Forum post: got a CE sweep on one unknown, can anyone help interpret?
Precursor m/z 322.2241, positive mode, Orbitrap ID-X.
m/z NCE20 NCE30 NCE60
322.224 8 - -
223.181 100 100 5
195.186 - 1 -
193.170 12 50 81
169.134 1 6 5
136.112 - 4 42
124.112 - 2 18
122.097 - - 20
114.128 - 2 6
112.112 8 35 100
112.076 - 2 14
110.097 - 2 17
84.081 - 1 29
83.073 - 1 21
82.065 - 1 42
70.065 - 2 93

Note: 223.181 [C13H23N2O+] is the top peak at low CE, replaced by 112.112 [C7H14N+] once the energy is high.
adduct: [M+H]+
fragments: 223.181 C13H23N2O+, 193.170 C12H21N2+, 136.112 C9H14N+, 124.112 C8H14N+, 122.097 C8H12N+, 112.112 C7H14N+, 112.076 C6H10NO+, 110.097 C7H12N+
formula: C16H27N5O2
smiles: CC(C)N1CCCC(N2CCCC(n3cc(CO)nn3)C2)C1=O
